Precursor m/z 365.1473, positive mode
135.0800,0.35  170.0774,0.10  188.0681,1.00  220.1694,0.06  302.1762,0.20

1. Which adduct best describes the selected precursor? [M+H-H2O]+
2. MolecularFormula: C19H21F3N2O3
3. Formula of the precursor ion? C19H20F3N2O2+
4. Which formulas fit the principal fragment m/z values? 188.0681 C9H9F3N+, 170.0774 C9H10F2N+, 135.0800 C9H11O+
5. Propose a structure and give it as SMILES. COc1ccc(CCNC(=O)NCC(O)c2ccc(C(F)(F)F)cc2)cc1
6. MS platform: Orbitrap ID-X
7. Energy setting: NCE 30
